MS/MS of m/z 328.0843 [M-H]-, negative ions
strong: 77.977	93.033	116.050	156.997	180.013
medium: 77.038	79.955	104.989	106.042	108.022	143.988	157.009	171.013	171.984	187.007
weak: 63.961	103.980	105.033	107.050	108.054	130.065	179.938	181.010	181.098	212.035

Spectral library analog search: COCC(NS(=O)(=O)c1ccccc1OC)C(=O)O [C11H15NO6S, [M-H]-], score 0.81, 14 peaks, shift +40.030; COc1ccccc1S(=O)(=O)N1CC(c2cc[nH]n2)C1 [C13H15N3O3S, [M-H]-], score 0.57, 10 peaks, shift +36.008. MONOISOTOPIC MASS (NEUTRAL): 329.0933. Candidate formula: C14H19NO6S. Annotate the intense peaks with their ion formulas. 180.013 C8H6NO2S-; 156.997 C6H5O3S-; 108.022 C6H4O2-; 106.042 C7H6O-; 93.033 C6H5O-; 79.955 O3S-; 77.977 CH2O2S-; 77.038 C6H5-. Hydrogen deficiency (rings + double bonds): 6. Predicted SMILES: COc1ccccc1S(=O)(=O)N1CC(C)(C)OCC1C(=O)O. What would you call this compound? 4-(2-methoxybenzenesulfonyl)-6,6-dimethylmorpholine-3-carboxylic acid. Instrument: Bruker timsTOF Pro 2. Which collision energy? 60 eV. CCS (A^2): 180.1.
